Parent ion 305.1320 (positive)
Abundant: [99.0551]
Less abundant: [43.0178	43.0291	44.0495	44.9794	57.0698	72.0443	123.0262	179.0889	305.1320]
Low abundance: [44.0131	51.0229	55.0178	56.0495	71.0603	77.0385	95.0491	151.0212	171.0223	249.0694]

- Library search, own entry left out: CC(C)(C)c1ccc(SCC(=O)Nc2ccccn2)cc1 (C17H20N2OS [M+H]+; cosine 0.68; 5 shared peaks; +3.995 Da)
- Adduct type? [M+H]+
- Formula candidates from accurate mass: C16H20N2O2S (+0.6 ppm), C11H23F2O5P (-1.3 ppm), C13H18F2N2O4 (+4.1 ppm); 22 CHNOPSFCl formulas within 5 ppm
- What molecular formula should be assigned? C16H20N2O2S
- Annotated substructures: amide, thioether, benzene ring
- Propose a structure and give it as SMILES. Cc1cc(NC(=O)CSc2ccc(C(C)(C)C)cc2)no1
- Instrument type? Orbitrap ID-X, MSn scans merged into one pseudo-MS2
- Collision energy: stepped or merged NCE 20/30/40/60
